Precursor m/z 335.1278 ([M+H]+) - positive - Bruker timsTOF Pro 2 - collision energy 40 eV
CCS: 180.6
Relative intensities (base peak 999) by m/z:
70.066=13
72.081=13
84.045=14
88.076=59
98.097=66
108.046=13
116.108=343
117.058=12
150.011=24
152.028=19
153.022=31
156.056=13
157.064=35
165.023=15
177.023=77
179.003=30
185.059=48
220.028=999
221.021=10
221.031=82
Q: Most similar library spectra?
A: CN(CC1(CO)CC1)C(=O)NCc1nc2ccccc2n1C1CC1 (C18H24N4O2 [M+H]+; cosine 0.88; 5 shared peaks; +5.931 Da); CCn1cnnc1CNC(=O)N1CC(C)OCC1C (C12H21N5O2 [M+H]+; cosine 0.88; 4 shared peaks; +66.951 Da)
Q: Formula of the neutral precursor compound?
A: C16H19ClN4O2
Q: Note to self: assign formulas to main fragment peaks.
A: 220.028 C10H7ClN3O+, 177.023 C9H6ClN2+, 116.108 C6H14NO+, 98.097 C6H12N+, 88.076 C4H10NO+
Q: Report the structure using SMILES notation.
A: CC1COCCCN1C(=O)Nc1ccn(-c2ccccc2Cl)n1
